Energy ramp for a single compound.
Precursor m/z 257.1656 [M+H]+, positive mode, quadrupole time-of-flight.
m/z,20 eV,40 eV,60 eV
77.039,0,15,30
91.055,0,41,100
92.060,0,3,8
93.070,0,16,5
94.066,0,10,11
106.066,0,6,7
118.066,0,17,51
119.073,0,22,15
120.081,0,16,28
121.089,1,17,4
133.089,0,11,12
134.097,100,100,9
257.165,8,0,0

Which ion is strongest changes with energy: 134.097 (C9H12N+) at the low end, 91.055 (C7H7+) at the high end.
- Fragment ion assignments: 134.097 C9H12N+, 133.089 C9H11N+, 121.089 C8H11N+, 120.081 C8H10N+, 119.073 C8H9N+, 118.066 C8H8N+, 94.066 C6H8N+, 93.070 C7H9+
- Which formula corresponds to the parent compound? C16H20N2O
- Give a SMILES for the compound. CN(C)c1cccc(CNCc2cccc(O)c2)c1
- What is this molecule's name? 3-[({[3-(dimethylamino)phenyl]methyl}amino)methyl]phenol
